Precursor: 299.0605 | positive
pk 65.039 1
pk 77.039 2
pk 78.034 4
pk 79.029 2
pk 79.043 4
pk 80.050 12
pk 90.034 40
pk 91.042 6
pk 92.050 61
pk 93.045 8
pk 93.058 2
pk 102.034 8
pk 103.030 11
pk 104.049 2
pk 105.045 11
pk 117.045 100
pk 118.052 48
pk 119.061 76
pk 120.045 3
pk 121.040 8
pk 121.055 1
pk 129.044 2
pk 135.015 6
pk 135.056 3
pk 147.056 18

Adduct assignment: [M+H]+. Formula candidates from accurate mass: C14H10N4O2S (+2.6 ppm), C9H16FN2O4PS (-6.8 ppm), C7H13F3O9 (+6.9 ppm); 63 CHNOPSFCl formulas within 10 ppm. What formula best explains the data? C14H10N4O2S. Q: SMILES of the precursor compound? Cc1ccn(Cc2nc(-c3ccsc3)no2)c(=O)c1C#N. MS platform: Bruker timsTOF Pro 2. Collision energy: 60 eV. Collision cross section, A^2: 169.0.
